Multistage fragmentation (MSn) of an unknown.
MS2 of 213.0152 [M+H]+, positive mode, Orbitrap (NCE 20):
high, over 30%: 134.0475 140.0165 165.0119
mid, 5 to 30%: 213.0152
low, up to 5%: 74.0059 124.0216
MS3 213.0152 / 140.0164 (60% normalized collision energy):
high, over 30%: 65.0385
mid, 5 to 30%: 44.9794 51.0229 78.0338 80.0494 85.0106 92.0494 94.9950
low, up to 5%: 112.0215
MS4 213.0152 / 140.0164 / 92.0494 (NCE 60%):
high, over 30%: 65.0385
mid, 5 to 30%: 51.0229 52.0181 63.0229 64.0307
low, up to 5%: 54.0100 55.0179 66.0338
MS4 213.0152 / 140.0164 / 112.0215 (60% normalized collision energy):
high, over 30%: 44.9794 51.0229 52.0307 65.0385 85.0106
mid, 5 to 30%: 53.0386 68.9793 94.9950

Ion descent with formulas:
C8H9N2OS2+, minus C2H3NS gives C6H6NOS+, minus OS gives C6H6N+
C8H9N2OS2+, minus C2H3NS gives C6H6NOS+, minus CO gives C5H6NS+
Q: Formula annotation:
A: C8H8N2OS2
Q: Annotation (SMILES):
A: CSC1=N[S+]([O-])c2ccccc2N1
